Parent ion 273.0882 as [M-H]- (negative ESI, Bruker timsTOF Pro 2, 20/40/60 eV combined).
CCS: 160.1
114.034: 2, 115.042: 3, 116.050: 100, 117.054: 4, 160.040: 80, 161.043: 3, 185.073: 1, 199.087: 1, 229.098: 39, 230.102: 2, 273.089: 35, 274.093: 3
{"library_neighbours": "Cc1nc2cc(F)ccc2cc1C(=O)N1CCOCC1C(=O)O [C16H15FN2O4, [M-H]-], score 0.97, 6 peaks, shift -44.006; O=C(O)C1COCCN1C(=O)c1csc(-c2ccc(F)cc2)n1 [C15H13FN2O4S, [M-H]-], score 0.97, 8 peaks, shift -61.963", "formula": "C14H14N2O4", "smiles": "O=C(O)C1COCCN1C(=O)c1cccc2cc[nH]c12", "name": "4-(1H-indole-7-carbonyl)morpholine-3-carboxylic acid"}
